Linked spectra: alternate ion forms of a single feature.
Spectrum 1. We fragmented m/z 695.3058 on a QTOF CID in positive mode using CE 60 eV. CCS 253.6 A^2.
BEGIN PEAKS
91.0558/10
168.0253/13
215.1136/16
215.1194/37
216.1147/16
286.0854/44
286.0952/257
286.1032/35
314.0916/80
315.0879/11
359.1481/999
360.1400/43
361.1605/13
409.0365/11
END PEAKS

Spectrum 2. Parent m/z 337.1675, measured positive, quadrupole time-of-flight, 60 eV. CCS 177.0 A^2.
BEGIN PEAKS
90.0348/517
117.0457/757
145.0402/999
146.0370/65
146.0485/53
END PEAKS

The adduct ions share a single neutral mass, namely 336.1583 from 695.3058 as [2M+Na]+, 336.1602 from 337.1675 as [M+H]+.
Formula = C19H20N4O2
Fragments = from the [2M+Na]+ precursor, 359.1481 C19H20N4NaO2+, 286.0952 C16H13N3NaO+
Smiles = CN(C)C(=O)C(Cc1ccccc1)NC(=O)c1cccc2cn[nH]c12
Name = 2-[(1H-indazol-7-yl)formamido]-N,N-dimethyl-3-phenylpropanamide
